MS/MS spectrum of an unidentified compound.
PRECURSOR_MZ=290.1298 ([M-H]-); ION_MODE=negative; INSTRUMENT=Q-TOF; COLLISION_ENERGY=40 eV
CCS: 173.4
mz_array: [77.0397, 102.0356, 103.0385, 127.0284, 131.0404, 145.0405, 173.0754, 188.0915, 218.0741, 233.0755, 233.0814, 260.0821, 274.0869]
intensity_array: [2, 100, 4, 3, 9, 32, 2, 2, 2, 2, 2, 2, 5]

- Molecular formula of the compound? C18H17N3O
- What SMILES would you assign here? N#Cc1ccccc1CNc1ccccc1C(=O)NC1CC1
